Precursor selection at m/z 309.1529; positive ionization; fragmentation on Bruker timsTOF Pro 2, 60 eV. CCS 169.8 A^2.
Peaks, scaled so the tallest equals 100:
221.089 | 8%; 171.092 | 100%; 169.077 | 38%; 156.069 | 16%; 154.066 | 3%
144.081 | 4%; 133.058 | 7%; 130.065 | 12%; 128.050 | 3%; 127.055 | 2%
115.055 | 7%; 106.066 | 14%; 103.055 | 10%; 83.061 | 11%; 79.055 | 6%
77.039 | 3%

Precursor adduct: [M+H]+. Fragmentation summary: 171.092 C11H11N2+; 130.065 C9H8N+; 83.061 C4H7N2+. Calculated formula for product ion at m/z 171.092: C11H11N2+. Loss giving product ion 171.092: C4H8F2N2O. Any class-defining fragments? 77.039 = phenyl. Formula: C15H18F2N4O. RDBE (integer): 8. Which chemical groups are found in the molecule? urea, benzene ring, imidazole. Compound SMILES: CCNC(=O)NC(Cc1nccn1C(F)F)c1ccccc1.
